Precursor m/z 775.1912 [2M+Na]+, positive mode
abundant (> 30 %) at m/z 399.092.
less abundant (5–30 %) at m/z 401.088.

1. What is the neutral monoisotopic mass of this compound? 376.1012
2. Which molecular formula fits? C19H21ClN2O2S
3. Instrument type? Bruker timsTOF Pro 2
4. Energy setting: 40 eV
5. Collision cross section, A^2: 254.9
